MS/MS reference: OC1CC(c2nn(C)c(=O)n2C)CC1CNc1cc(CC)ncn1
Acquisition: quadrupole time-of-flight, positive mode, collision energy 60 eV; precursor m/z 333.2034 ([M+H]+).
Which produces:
136.0881 100.0
124.0881 42.3
121.0652 25.9
94.0590 24.4
109.0642 24.2
77.0394 23.1
126.0671 19.7
79.0549 18.5
CCS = 192.4
